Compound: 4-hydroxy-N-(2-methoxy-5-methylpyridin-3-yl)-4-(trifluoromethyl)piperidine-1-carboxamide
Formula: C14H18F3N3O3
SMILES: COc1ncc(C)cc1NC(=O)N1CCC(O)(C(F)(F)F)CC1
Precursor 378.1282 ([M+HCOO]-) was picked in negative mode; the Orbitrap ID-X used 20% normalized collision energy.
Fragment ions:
262.120 100 C13H16N3O3-
332.123 87 C14H17F3N3O3-
44.998 30
168.064 12 C6H9F3NO-
41.998 11 CNO-
98.061 8 C5H8NO-
180.078 6 C8H10N3O2-
137.073 3 C7H9N2O-
